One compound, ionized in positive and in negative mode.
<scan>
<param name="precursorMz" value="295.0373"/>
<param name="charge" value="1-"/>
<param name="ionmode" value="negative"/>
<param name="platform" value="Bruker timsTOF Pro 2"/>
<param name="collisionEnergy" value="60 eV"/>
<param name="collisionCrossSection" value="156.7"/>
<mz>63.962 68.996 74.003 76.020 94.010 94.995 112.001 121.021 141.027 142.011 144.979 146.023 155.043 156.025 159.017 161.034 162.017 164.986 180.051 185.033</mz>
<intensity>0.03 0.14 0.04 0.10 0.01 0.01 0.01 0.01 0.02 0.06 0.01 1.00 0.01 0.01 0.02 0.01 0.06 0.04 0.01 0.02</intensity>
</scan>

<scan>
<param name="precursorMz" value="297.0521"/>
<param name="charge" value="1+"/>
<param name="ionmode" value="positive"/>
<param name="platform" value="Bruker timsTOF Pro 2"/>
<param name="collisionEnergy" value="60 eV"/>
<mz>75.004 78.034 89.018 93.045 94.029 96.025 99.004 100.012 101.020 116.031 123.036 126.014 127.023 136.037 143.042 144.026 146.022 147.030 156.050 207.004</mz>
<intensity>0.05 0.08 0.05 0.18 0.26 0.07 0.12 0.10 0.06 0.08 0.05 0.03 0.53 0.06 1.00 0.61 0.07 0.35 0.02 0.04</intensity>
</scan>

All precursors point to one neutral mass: 296.0446 from 295.0373 as [M-H]-; 296.0448 from 297.0521 as [M+H]+.
Formula	C10H11F3N2O3S
Fragments	from the [M+H]+ precursor, 207.004 C6H5F2N2O2S+, 146.022 C6H3F3N+, 126.014 C6H2F2N+, 78.034 C5H4N+
Smiles	O=S(=O)(NC1CCOC1)c1ccc(C(F)(F)F)nc1
